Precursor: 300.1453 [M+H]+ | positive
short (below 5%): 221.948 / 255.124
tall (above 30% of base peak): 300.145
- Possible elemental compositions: C15H17N5O2 (-0.7 ppm), C12H21ClF3N3 (+1.4 ppm), C7H19ClFN9O (-1.6 ppm), C10H17F4N5O (+3.7 ppm); 13 CHNOPSFCl formulas within 5 ppm
- State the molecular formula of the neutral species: C15H17N5O2
- Which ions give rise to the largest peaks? 255.124 C14H15N4O+
- Losses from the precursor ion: CH3NO (formamide (or NH3 + CO)) to 255.124
- Please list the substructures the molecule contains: amide; pyridine; piperidine; imidazole
- Best-matching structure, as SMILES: NC(=O)c1ccc(C(=O)N2CCCC(c3ncc[nH]3)C2)cn1
- Instrument: Orbitrap ID-X
- CE: NCE 20
